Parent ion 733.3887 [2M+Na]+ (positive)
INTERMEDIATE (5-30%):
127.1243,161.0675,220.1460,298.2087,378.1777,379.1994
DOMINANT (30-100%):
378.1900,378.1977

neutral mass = 355.2008
formula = C19H25N5O2
smiles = Cc1[nH]ccc1C(=O)NCC1CCC(=O)N(C2CC2)C1c1nccn1C
instrument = Bruker timsTOF Pro 2
collision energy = 60 eV
ccs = 271.9
